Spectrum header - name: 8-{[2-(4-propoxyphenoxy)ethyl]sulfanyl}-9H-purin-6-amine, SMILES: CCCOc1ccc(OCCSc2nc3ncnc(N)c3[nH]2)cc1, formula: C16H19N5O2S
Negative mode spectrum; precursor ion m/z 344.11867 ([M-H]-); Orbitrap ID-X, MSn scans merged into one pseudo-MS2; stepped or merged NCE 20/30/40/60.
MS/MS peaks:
intense, over 30%: [192.03465; 166.01920; 108.02158; 57.97558]
moderate, 5 to 30%: [65.01444; 151.07561; 134.04721; 139.00842]
